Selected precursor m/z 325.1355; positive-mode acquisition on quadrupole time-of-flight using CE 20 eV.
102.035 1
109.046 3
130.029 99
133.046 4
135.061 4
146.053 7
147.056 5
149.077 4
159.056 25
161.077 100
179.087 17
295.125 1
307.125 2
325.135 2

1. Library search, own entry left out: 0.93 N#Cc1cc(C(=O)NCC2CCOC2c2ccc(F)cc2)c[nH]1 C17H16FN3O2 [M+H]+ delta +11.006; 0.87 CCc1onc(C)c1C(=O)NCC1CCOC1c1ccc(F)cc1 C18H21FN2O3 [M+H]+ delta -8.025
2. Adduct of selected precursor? [M+H]+
3. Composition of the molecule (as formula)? C19H17FN2O2
4. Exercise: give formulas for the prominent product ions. 179.087 C11H12FO+; 161.077 C11H10F+; 149.077 C10H10F+; 146.053 C10H7F+; 135.061 C9H8F+
5. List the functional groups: amide; nitrile; benzene ring; aryl fluoride
6. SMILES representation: N#Cc1ccc(C(=O)NCC2CCOC2c2ccc(F)cc2)cc1
7. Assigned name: 4-cyano-N-{[(2R,3S)-2-(4-fluorophenyl)oxolan-3-yl]methyl}benzamide
